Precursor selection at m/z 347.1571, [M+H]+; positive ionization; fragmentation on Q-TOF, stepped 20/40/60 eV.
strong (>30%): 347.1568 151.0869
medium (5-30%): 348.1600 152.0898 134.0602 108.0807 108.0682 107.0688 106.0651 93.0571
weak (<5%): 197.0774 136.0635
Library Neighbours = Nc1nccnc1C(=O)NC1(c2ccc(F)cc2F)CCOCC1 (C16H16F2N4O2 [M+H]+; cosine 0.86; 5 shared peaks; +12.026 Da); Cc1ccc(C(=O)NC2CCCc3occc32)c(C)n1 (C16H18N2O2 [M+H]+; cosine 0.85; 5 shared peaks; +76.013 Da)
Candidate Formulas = C20H24FO2P (+0.1 ppm), C10H22F3N6O2P (+1.2 ppm), C19H20F2N2O2 (+1.6 ppm), C12H26O11 (+6.7 ppm); 66 CHNOPSFCl formulas within 10 ppm
Formula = C19H20F2N2O2
Fragments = 151.0869 C8H11N2O+; 134.0602 C8H8NO+; 108.0807 C7H10N+; 106.0651 C7H8N+; 93.0571 C6H7N+
Smiles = CCc1cnccc1C(=O)NC1CCCc2cc(OC(F)F)ccc21
